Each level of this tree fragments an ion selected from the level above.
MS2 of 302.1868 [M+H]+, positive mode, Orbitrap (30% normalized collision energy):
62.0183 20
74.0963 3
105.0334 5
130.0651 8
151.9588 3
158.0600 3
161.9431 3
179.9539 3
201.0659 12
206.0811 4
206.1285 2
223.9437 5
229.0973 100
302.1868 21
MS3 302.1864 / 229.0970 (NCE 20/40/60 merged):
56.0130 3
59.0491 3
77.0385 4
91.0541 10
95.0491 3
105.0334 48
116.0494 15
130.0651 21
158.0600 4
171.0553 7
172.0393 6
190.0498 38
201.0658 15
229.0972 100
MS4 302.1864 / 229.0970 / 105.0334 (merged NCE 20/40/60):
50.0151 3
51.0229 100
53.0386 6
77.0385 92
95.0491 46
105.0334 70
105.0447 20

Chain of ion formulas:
C17H24N3O2+, minus C4H11N gives C13H13N2O2+
FORMULA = C17H23N3O2
SMILES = CCN(CC)CCCNC(=O)c1cc(-c2ccccc2)on1
